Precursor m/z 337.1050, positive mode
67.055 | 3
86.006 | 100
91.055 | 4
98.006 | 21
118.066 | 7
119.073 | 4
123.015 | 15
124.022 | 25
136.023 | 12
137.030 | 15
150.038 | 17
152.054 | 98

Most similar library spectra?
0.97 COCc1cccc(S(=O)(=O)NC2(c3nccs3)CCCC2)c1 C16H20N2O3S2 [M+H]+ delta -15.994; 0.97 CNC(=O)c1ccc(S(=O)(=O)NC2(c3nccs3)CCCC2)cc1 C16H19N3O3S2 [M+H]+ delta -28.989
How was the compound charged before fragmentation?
[M+H]+
Neutral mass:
336.0966
Candidate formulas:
C10H22FO9P (-2.5 ppm), C16H20N2O2S2 (+3.3 ppm), C10H20ClF3N4OS (-6.3 ppm); 93 CHNOPSFCl formulas within 10 ppm
Formula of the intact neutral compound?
C16H20N2O2S2
Give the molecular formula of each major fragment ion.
152.054 C8H10NS+; 124.022 C6H6NS+; 86.006 C3H4NS+
Give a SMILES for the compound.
CCc1cccc(S(=O)(=O)NC2(c3nccs3)CCCC2)c1
Which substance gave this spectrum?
3-ethyl-N-[1-(1,3-thiazol-2-yl)cyclopentyl]benzene-1-sulfonamide
Instrument:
Bruker timsTOF Pro 2
CE:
60 eV
Collision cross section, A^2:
174.8
